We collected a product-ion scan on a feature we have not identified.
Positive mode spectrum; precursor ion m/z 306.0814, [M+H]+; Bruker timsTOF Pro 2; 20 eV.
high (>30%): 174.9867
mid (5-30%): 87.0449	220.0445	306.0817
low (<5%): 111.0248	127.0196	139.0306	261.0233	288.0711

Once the [M+H]+ adduct is accounted for, M = 306.0814 - 1.0073 = 305.0741 Da.
formula_candidates=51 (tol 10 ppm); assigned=C12H16FNO5S; error=+2.6 ppm; rdbe=5
Subformula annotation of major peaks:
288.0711 C12H15FNO4S+, loss of water (H2O)
220.0445 C8H11FNO3S+, loss of C4H6O2
174.9867 C6H4FO3S+, loss of C6H13NO2
111.0248 C6H4FO+, loss of C6H13NO4S
87.0449 C4H7O2+, loss of C8H10FNO3S
Answer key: 4-[4-(dimethylsulfamoyl)-2-fluorophenoxy]butanoic acid (C12H16FNO5S); SMILES CN(C)S(=O)(=O)c1ccc(OCCCC(=O)O)c(F)c1
